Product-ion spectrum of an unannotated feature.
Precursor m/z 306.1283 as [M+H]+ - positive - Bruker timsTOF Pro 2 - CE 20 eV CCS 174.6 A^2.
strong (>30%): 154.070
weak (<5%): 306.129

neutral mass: 305.1198
precursor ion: C15H20N3O2S+
fragments: 154.070 C8H12NS+
formula: C15H19N3O2S
rdbe: 8
groups: amide; thiazole
smiles: CCC(C)(NC(=O)c1cc(C2CC2)on1)c1nc(C)cs1
